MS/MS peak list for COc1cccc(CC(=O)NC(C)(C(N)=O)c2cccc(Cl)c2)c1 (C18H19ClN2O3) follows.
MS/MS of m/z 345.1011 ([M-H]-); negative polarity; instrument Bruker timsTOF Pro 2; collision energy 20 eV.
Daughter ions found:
106.0413:3 121.0659:54[C8H9O-] 180.0222:5[C9H7ClNO-] 244.0400:7 244.0499:3 302.0035:7 302.0953:100[C17H17ClNO2-]
Ion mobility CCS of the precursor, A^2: 189.3
